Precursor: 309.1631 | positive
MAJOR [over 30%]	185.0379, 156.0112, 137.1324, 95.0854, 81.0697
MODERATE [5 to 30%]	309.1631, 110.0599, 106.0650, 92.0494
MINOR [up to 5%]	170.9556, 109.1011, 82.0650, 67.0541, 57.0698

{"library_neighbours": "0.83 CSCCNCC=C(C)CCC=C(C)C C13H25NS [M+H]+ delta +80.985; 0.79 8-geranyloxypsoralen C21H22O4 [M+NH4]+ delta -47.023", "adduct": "[M+H]+", "candidate_formulas": "C16H24N2O2S (-0.1 ppm), C14H18F2N6 (-0.9 ppm), C9H24N8S2 (-2.3 ppm); 13 CHNOPSFCl formulas within 5 ppm", "formula": "C16H24N2O2S", "fragments": "185.0379 C7H9N2O2S+; 156.0112 C6H6NO2S+; 137.1324 C10H17+", "diagnostic_ions": "57.0698 = butyl cation", "class": "Benzene and substituted derivatives / Benzenesulfonamides", "groups": "aniline nitrogen, sulfonamide, benzene ring, pyrrolidine", "smiles": "CC1(C)CC2CC(C)(CN2S(=O)(=O)c2cccc(N)c2)C1", "instrument": "Orbitrap ID-X", "collision_energy": "NCE 30%"}
